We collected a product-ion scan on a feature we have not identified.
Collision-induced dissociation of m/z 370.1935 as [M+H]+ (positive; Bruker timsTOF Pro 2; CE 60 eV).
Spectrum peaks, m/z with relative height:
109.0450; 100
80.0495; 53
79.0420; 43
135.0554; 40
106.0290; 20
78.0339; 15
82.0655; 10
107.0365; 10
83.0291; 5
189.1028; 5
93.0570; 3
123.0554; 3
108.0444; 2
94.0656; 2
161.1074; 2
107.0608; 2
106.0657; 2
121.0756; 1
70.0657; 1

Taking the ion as [M+H]+, the neutral mass is 370.1935 - 1.0073 = 369.1862 Da.
Elemental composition C21H24FN3O2 (+2.6 ppm, RDBE 11), picked from 50 formulas within 10 ppm.
My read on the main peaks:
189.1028 C11H13N2O+, loss of C10H12FNO
135.0554 C7H7N2O+, loss of C14H18FNO
109.0450 C7H6F+, loss of C14H19N3O2; fluorobenzyl
107.0365 C6H5NO+, loss of C15H20FN2O
106.0290 C6H4NO+, loss of C15H21FN2O
82.0655 C5H8N+, loss of C16H17FN2O2
80.0495 C5H6N+, loss of C16H19FN2O2
79.0420 C5H5N+, loss of C16H20FN2O2
78.0339 C5H4N+, loss of C16H21FN2O2
Cleavage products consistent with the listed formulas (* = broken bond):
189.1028 *C1CCN(C(=O)c2ccncc2)CC1
109.0450 *Cc1ccccc1F
107.0365 *C(=O)c1ccncc1
106.0290 *C(=O)c1ccncc1
This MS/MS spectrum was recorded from CC(Cc1ccccc1F)C(=O)NC1CCN(C(=O)c2ccncc2)CC1, which has the formula C21H24FN3O2.
